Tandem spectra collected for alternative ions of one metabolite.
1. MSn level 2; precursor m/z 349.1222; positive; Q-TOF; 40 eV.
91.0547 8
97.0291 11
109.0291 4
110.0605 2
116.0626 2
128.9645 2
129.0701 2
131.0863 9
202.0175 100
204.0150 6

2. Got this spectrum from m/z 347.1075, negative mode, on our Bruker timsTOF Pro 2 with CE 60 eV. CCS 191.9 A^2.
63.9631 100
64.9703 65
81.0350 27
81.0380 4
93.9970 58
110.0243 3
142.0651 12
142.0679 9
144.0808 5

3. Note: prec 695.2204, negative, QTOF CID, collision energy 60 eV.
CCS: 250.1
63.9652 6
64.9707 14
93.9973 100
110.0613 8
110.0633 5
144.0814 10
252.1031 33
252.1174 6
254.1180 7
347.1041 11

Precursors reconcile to 348.1149 from 349.1222 as [M+H]+; 348.1148 from 347.1075 as [M-H]-; 348.1138 from 695.2204 as [2M-H]-.
Determine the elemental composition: C17H20N2O4S
Give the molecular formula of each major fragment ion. from the [M+H]+ precursor, 202.0175 C7H8NO4S+; 131.0863 C10H11+; 109.0291 C6H5O2+; 91.0547 C7H7+
Structure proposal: S(=O)(=O)(NC)c1cc(C(=O)NCC2(c3ccccc3)CC2)c(C)o1
